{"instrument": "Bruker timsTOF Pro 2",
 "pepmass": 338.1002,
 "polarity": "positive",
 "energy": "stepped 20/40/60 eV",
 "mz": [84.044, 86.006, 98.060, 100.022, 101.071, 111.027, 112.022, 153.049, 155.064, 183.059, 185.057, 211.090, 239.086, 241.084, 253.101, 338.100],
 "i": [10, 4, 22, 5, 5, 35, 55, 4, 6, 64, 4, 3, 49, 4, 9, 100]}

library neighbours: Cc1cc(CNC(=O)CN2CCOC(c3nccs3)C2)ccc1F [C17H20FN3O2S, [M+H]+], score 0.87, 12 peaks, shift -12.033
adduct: [M+H]+
formula: C15H19N3O2S2
groups: amide, tertiary amine, morpholine, thiophene, thiazole
smiles: N1(CC(=O)NCCc2cccs2)CCOC(c2nccs2)C1
